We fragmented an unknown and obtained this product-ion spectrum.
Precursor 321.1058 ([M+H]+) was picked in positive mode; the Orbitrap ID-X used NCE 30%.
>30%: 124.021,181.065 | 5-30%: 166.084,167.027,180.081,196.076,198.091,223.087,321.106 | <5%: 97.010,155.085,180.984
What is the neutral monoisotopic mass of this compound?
320.0983
What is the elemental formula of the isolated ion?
C19H17N2OS+
Provide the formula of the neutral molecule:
C19H16N2OS
Rings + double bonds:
13
Proposed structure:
Cc1ccc(C=NNC(=O)c2ccc(-c3ccccc3)cc2)s1
